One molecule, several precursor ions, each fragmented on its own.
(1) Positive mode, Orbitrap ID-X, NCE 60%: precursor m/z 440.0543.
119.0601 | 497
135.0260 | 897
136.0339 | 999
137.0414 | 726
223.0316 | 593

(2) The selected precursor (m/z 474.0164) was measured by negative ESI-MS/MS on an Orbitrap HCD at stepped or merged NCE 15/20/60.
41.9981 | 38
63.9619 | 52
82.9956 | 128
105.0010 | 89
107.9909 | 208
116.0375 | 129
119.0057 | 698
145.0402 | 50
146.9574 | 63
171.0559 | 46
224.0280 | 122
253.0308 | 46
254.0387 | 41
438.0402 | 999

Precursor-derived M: 439.0470 from 440.0543 as [M+H]+; 439.0470 from 474.0164 as [M+Cl]-.
FORMULA	C18H15F2N3O4S2
FRAGMENTS	from the [M+Cl]- precursor, 438.0402 C18H14F2N3O4S2-, 119.0057 C3HF2N2O-, 116.0375 C7H4N2-, 107.9909 C5H2NS-, 82.9956 C4H3S-
SMILES	CC1CC(NC(=O)c2ccc(-c3noc(C(F)F)n3)cc2)c2ccsc2S1(=O)=O
